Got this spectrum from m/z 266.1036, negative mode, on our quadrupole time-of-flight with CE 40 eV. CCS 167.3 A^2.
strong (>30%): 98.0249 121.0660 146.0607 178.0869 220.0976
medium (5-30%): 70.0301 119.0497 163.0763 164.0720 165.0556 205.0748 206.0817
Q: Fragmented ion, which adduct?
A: [M-H]-
Q: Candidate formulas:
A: C9H13F4N5 (+0.6 ppm), C13H17NO5 (+0.8 ppm), C11H19F2NO2S (+1.6 ppm), C14H13N5O (-4.2 ppm); 13 CHNOPSFCl formulas within 10 ppm
Q: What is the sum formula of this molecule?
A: C13H17NO5
Q: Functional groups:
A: carboxylic acid, amide, alcohol, methoxy, benzene ring
Q: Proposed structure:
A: COCc1ccc(C(=O)NCC(C)(O)C(=O)O)cc1
